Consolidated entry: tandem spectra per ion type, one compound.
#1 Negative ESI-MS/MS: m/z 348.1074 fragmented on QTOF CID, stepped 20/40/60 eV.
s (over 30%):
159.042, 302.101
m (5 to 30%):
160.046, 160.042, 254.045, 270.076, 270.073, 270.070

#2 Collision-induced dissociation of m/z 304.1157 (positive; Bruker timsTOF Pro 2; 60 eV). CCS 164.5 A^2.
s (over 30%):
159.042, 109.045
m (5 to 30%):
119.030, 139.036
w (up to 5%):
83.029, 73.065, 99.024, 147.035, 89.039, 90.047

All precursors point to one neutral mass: 303.1092 from 348.1074 as [M+HCOO]-, 303.1084 from 304.1157 as [M+H]+.
{"formula": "C14H16F3NO3", "fragments": "from the [M+HCOO]- precursor, 302.101 C14H15F3NO3-; 270.073 C13H11F3NO2-; 254.045 C12H7F3NO2-; 159.042 C8H6F3-", "smiles": "COC(=O)C(C)(C)NC(=O)Cc1ccc(C(F)(F)F)cc1"}
